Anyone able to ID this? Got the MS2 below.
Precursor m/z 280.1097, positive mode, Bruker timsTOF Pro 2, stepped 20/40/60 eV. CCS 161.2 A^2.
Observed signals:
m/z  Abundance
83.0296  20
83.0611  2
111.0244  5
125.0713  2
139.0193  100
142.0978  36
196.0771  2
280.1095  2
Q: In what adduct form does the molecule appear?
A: [M+H]+
Q: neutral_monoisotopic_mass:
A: 279.1019
Q: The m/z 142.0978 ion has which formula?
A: C6H12N3O+
Q: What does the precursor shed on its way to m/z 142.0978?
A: C7H3FO2
Q: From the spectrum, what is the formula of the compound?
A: C13H14FN3O3
Q: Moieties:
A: amide; phenol; benzene ring; aryl fluoride
Q: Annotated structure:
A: N(C(=O)c1c(O)cccc1F)C(CC)c1noc(C)n1
Q: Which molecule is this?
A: 2-fluoro-6-hydroxy-N-[1-(5-methyl-1,2,4-oxadiazol-3-yl)propyl]benzamide
